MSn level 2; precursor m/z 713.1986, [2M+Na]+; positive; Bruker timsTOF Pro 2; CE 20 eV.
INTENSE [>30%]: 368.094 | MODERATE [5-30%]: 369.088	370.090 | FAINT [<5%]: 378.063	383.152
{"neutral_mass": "345.1035", "formula": "C18H19NO4S", "precursor_ion": "C36H38N2NaO8S2+"}
